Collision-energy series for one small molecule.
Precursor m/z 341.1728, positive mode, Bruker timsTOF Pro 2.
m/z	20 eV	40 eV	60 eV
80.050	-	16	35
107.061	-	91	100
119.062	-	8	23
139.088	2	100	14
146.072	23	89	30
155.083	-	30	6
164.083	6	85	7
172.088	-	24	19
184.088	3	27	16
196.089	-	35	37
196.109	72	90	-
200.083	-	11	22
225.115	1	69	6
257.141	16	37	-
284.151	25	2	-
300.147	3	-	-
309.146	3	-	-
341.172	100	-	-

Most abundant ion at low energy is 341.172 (C17H21N6O2+); at high energy it is 107.061 (C6H7N2+).
adduct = [M+H]+
fragments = 257.141 C14H17N4O+; 225.115 C13H13N4+; 200.083 C11H10N3O+; 196.109 C9H14N3O2+; 196.089 C12H10N3+; 184.088 C11H10N3+; 172.088 C10H10N3+; 164.083 C8H10N3O+
formula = C17H20N6O2
smiles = c1(-c2c[nH]c(C3CC(OC)CN3Cc3nonc3C)n2)cccnc1
